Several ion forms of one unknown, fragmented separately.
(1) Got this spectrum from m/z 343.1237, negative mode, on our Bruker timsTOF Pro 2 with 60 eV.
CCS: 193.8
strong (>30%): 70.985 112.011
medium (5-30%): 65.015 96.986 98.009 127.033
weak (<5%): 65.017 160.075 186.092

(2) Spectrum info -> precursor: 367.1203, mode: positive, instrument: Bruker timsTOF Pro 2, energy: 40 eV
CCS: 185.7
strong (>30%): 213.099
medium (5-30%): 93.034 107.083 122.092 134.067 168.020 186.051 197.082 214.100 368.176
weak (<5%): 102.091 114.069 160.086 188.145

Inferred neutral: 344.1310 from 343.1237 as [M-H]-, 344.1311 from 367.1203 as [M+Na]+
FORMULA: C17H20N4O2S
FRAGMENTS: from the [M-H]- precursor, 127.033 C5H7N2S-, 112.011 C4H4N2S-, 98.009 C4H4NS-
SMILES: c1cc(N2CCCC2=O)ccc1CNC(=O)c1c(C)nsc1NC
NAME: 3-methyl-5-(methylamino)-N-{[4-(2-oxopyrrolidin-1-yl)phenyl]methyl}-1,2-thiazole-4-carboxamide
